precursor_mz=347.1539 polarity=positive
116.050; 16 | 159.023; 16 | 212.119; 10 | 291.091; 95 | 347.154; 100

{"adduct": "[M+H]+", "formula": "C17H22N4O2S", "fragments": "291.091 C13H15N4O2S+; 212.119 C13H14N3+; 116.050 C8H6N+", "smiles": "Cc1nn(Cc2cccc(C#N)c2)c(C)c1S(=O)(=O)NC(C)(C)C", "instrument": "Bruker timsTOF Pro 2", "collision_energy": "20 eV", "ccs": "186.2"}
